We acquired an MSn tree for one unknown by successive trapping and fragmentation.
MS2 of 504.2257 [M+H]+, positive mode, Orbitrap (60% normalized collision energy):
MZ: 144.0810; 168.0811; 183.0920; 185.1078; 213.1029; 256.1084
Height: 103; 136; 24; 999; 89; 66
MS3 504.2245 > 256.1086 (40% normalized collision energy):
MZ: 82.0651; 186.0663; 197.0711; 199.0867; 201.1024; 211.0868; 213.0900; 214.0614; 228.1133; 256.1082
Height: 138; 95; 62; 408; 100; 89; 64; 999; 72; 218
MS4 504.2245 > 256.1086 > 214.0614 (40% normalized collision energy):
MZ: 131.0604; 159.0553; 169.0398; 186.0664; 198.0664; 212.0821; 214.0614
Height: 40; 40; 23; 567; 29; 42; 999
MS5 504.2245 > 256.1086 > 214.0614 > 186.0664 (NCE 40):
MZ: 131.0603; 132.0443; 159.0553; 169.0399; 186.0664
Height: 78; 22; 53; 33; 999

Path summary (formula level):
C27H30N5O5+ -(C13H16N2O3)-> C14H14N3O2+ -(C3H6)-> C11H8N3O2+ -(CO)-> C10H8N3O+
Formula: C27H29N5O5
Proposed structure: CC(C)C1(O)NC(=O)C(CC2(O)c3ccccc3N3C(=O)C(C)(C)NC32)n2c1nc1ccccc1c2=O
Name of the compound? Scequinadoline I
Which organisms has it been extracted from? Pseudallescheria boydii
